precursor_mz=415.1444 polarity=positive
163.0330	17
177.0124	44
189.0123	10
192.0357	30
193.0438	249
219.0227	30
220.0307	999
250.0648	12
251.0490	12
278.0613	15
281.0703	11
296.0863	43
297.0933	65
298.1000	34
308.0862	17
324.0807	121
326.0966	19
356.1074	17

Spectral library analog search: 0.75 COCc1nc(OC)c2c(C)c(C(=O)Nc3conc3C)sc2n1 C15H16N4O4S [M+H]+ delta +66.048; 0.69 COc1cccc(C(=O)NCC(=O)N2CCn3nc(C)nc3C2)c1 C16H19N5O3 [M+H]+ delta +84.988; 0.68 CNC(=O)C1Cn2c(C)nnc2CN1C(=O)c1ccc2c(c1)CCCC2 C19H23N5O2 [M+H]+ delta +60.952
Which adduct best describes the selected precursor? [M+H]+
State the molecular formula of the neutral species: C20H22N4O4S
Functional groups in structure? amide, methoxy, benzene ring, thiophene, pyrimidine
Compound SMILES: c1cccc(C(NC(=O)c2sc3nc(COC)nc(OC)c3c2C)C(=O)NC)c1
Which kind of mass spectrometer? Bruker timsTOF Pro 2
CE: 40 eV
CCS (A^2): 204.4
